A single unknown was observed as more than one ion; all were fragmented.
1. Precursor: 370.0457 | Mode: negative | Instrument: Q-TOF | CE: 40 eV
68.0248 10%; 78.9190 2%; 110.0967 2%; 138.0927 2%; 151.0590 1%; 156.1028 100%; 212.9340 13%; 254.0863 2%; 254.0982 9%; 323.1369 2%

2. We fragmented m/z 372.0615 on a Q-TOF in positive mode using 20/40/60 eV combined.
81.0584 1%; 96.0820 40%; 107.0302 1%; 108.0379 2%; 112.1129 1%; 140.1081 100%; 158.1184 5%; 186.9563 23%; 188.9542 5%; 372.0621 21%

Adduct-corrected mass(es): 371.0530 from 370.0457 as [M-H]-, 371.0542 from 372.0615 as [M+H]+.
1. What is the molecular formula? C16H19BrFNO3
2. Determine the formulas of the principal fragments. from the [M-H]- precursor, 254.0982 C16H13FNO-; 156.1028 C8H14NO2-; 68.0248 C4H4O-
3. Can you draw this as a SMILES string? O=C(O)CCC1CCCN(C(=O)Cc2ccc(F)c(Br)c2)C1
